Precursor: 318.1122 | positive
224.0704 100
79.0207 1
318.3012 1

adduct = [M+H]+
formula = C20H15NO3
class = Indoles and derivatives / Indolines
smiles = c1cc(C2(c3ccc(O)cc3)C(=O)Nc3ccccc32)ccc1O
name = Oxyphenisatin
instrument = Orbitrap ID-X
collision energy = NCE 20
